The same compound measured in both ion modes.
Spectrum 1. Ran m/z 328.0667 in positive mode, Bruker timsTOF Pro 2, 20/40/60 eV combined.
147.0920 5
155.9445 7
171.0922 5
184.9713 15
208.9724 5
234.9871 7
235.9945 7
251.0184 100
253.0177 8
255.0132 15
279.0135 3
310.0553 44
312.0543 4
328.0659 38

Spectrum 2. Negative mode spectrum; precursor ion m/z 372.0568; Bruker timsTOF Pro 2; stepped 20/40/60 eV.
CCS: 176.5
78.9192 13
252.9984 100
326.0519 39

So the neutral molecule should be 327.0594 from 328.0667 as [M+H]+; 327.0586 from 372.0568 as [M+HCOO]-.
Formula: C13H18BrN3O2
Fragments: from the [M+H]+ precursor, 310.0553 C13H17BrN3O+, 255.0132 C10H12BrN2O+, 251.0184 C11H12BrN2+, 184.9713 C6H6BrN2+, 155.9445 C5H3BrN+
Smiles: CNC(=O)CC1(O)CCCN(c2cncc(Br)c2)C1
